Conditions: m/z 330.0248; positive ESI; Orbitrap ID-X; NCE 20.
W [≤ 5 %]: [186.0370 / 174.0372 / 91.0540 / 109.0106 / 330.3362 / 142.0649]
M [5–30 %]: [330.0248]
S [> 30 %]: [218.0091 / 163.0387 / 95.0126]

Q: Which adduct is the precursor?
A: [M+H]+
Q: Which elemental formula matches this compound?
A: C16H11NO3S2
Q: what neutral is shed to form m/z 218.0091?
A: C5H4O3
Q: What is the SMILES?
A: O=C(OCC#CCSc1nc2ccccc2s1)c1ccco1
Q: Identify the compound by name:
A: 4-(1,3-benzothiazol-2-ylsulfanyl)-2-butynyl 2-furoate
